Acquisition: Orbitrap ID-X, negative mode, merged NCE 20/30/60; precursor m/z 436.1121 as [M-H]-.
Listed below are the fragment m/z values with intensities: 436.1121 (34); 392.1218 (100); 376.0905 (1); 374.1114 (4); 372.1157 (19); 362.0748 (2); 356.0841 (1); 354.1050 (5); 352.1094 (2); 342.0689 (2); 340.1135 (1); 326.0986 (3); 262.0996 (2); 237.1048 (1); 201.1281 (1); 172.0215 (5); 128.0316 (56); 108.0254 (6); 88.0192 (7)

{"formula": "C22H22ClF2NO4", "smiles": "CC1(C)CCC(C)(C)c2c1cc(C(=O)Nc1cc(F)c(C(=O)O)c(F)c1)c(O)c2Cl"}
